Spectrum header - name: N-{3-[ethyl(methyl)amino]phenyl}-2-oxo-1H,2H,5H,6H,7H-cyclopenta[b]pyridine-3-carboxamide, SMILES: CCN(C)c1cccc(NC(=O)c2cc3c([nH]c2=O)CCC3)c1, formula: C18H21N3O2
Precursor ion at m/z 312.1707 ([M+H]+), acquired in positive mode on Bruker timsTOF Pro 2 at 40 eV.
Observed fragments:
266.1296	6
255.1372	4
238.1344	3
162.0556	100
151.1241	8
134.0607	5
122.0847	12
106.0662	2
